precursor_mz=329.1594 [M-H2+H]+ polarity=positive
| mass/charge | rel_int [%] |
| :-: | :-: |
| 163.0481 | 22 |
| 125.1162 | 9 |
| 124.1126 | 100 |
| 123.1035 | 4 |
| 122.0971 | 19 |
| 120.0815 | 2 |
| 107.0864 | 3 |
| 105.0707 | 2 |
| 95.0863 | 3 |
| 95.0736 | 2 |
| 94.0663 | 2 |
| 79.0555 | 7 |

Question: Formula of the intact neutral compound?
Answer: C15H21F3N4O
Question: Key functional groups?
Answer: amide; secondary amine; pyrrolidine; pyrazole; trifluoromethyl
Question: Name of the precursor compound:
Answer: rac-(3aR,7aS)-N-{[1-methyl-5-(trifluoromethyl)-1H-pyrazol-3-yl]methyl}-octahydro-1H-indole-3a-carboxamide
Question: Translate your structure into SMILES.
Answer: C1CC2(C(=O)NCc3cc(C(F)(F)F)n(C)n3)CCCCC2N1
Question: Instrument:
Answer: Bruker timsTOF Pro 2
Question: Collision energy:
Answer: 40 eV
Question: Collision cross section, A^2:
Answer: 177.4
